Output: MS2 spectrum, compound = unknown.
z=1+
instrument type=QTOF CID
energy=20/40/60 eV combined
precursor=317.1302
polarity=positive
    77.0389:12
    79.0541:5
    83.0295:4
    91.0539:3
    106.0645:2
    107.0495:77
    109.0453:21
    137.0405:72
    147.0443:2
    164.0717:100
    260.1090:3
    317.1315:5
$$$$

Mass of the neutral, [M+H]+ basis: 317.1302 - 1.0073 = 316.1229 Da
Mass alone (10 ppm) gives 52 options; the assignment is C17H17FN2O3, error +1.9 ppm, RDBE 10.
Formulas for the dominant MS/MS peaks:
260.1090 C15H15FNO2+, loss of C2H3NO
137.0405 C8H6FO+, loss of C9H12N2O2
109.0453 C7H6F+, loss of C10H12N2O3; fluorobenzyl
107.0495 C7H7O+, loss of C10H11FN2O2
79.0541 C6H7+, loss of C11H11FN2O3
77.0389 C6H5+, loss of C11H13FN2O3; phenyl
Fragment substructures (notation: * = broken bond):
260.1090 *Oc1cccc(CNC(=O)c2ccc(F)c(C)c2)c1
137.0405 *C(=O)c1ccc(F)c(C)c1
109.0453 *c1ccc(F)c(C)c1
79.0541 *c1cccc(*)c1
The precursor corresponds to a C17H17FN2O3 species with structure Cc1cc(C(=O)NCc2cccc(OCC(N)=O)c2)ccc1F.
